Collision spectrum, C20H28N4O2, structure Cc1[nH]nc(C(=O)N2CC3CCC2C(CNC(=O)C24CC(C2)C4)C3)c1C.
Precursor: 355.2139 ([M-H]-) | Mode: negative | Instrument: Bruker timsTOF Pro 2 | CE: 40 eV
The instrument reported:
over 30%: 355.214	261.172	110.061. 5 to 30%: 259.155	233.166	95.061	138.067. up to 5%: 108.046.
CCS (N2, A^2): 191.2
